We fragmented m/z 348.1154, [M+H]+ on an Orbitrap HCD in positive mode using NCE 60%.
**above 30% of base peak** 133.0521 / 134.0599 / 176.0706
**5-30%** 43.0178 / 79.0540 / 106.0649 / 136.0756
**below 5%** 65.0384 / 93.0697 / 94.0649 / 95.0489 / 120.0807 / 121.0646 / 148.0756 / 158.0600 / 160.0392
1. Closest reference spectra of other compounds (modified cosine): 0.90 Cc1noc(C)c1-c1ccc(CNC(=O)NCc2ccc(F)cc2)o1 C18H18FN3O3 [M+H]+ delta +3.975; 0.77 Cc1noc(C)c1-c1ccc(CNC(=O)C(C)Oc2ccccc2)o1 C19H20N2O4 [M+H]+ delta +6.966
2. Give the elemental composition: C17H15F2N3O3
3. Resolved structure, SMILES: Cc1noc(C)c1-c1ccc(CNC(=O)Nc2c(F)cccc2F)o1
